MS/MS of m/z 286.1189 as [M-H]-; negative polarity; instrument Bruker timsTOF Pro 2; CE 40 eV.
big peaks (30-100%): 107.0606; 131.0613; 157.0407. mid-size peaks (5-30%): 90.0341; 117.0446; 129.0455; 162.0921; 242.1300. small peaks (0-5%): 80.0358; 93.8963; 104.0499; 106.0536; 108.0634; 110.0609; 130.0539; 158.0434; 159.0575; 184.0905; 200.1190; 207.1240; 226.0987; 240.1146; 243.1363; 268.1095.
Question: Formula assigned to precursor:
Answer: C15H16N3O3-
Question: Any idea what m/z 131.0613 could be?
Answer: C8H7N2-
Question: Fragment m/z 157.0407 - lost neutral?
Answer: C6H11NO2
Question: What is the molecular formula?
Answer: C15H17N3O3
Question: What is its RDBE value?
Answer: 9
Question: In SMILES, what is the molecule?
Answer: Cc1cccc2nc(C(=O)N3CCCCC3C(=O)O)cn12
